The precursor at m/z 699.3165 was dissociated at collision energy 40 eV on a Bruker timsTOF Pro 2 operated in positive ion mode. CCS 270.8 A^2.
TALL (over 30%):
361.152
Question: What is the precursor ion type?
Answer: [2M+Na]+
Question: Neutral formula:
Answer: C20H22N2O3
Question: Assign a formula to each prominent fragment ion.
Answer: 361.152 C20H22N2NaO3+
